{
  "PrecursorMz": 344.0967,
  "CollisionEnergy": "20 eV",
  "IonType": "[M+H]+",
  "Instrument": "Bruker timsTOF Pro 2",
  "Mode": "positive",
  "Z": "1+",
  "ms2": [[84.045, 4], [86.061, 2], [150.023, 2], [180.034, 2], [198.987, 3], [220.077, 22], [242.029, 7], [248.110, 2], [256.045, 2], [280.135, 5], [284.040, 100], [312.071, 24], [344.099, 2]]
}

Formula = C15H18FNO5S
Smiles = COCCC1COCCN1S(=O)(=O)c1cc2cc(F)ccc2o1
Name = 4-[(5-fluoro-1-benzofuran-2-yl)sulfonyl]-3-(2-methoxyethyl)morpholine
